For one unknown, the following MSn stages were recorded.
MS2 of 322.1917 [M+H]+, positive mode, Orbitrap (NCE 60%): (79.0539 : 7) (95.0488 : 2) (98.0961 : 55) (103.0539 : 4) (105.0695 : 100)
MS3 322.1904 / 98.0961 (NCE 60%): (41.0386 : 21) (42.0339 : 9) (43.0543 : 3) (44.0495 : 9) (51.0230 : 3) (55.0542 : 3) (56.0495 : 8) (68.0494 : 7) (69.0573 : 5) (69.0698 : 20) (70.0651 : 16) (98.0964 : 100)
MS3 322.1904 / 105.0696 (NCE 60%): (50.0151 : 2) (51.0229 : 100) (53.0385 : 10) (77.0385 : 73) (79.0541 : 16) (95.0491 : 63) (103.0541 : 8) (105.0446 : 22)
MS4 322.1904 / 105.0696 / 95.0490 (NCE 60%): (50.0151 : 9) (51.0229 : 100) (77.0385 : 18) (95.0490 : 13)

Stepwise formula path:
C20H24N3O+, minus C14H12N2O gives C6H12N+
C20H24N3O+, minus C12H15N3O gives C8H9+
FORMULA: C20H23N3O
SMILES: CC(c1ccccc1)N1CCC(COc2cc(C#N)ccn2)CC1
